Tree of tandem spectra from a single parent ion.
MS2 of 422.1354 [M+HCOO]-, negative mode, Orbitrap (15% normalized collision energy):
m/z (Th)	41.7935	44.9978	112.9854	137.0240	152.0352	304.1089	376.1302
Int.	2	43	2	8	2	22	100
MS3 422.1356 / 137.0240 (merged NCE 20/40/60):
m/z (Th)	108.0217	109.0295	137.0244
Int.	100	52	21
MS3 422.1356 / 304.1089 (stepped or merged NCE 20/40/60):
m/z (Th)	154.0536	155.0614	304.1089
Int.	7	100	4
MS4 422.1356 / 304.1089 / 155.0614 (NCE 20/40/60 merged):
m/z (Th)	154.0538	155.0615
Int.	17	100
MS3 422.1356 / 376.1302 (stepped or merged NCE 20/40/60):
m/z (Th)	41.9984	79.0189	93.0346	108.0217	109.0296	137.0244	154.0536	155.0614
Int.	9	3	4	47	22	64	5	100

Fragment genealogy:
C22H20N3O6-, minus C15H15N3O3 gives C7H5O3-
C22H20N3O6-, minus C4H6O4 gives C18H14N3O2-, minus C8H7NO2 gives C10H7N2-
C22H20N3O6-, minus CH2O2 gives C21H18N3O4-
- Which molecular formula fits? C21H19N3O4
- In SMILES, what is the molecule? CC(Oc1ccc2c(c1)OCO2)C(=O)NCc1cccnc1-c1ccncc1
